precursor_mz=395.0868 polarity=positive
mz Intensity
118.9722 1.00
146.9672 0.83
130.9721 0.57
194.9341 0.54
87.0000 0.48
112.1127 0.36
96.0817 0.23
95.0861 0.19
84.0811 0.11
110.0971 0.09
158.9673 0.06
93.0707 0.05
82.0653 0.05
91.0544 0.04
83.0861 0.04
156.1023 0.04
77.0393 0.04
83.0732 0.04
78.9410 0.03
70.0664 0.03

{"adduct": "[M+H]+", "formula": "C15H23ClN2O4S2", "fragments": "194.9341 C5H4ClO2S2+; 130.9721 C5H4ClS+; 118.9722 C4H4ClS+; 112.1127 C7H14N+; 96.0817 C6H10N+", "diagnostic_ions": "84.0811 = tetrahydropyridinium (piperidine type)", "groups": "sulfonamide, carbamate, piperidine, thiophene, aryl chloride", "smiles": "CCOC(=O)N1CCC(C(C)NS(=O)(=O)c2cc(C)c(Cl)s2)CC1", "instrument": "Bruker timsTOF Pro 2", "collision_energy": "60 eV", "ccs": "182.5"}
